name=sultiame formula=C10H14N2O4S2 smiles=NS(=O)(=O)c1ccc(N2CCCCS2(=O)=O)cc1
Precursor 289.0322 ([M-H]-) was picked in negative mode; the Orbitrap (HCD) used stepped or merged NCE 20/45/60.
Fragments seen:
61.9700 8
63.9619 6
78.9727 10
79.9806 18
132.0686 28
161.1076 6
225.0694 33
289.0310 100
